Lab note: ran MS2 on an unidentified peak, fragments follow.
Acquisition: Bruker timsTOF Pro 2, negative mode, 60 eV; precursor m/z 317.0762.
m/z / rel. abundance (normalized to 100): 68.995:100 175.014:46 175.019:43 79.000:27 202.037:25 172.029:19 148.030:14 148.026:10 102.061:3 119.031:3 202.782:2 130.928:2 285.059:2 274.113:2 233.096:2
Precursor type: [M-H]-. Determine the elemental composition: C13H13F3N2O4. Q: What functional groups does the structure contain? amide; benzene ring; trifluoromethyl. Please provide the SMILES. Cn1c(=O)oc2cc(NC(=O)CCOCC(F)(F)F)ccc21. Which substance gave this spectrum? N-(3-methyl-2-oxo-2,3-dihydro-1,3-benzoxazol-6-yl)-3-(2,2,2-trifluoroethoxy)propanamide.
